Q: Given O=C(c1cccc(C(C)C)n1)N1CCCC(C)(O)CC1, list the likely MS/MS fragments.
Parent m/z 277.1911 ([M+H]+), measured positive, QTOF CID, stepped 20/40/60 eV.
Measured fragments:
```
(77.0397, 12)
(80.0523, 2)
(91.0553, 14)
(93.0708, 25)
(95.0864, 9)
(103.0552, 4)
(112.1130, 21)
(120.0817, 44)
(138.0924, 2)
(148.0764, 5)
(165.1032, 6)
(166.0875, 12)
(177.1031, 9)
(241.1704, 3)
(259.1811, 100)
(277.1915, 11)
```
Collision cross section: 164.0
